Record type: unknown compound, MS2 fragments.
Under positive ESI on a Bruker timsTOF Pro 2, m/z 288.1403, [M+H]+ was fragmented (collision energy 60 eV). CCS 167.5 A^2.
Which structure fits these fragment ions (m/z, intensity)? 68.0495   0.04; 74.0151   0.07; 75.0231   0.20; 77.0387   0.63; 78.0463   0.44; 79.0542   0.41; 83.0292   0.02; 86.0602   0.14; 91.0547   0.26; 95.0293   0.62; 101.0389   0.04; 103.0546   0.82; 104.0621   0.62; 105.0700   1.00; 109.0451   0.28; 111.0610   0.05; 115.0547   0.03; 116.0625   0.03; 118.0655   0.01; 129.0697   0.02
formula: C17H18FNO2
smiles: CC(Oc1ccc(F)cc1)C(=O)NCCc1ccccc1
